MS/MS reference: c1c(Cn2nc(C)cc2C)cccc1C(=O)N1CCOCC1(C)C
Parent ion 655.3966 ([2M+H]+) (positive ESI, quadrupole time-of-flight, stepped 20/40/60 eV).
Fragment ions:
mz = [328.202, 256.145, 213.103, 160.076, 119.050]
intensity = [999, 102, 122, 52, 150]
assignment = ["C19H26N3O2+", "C15H18N3O+", "C13H13N2O+", "C10H10NO+", "C8H7O+"]
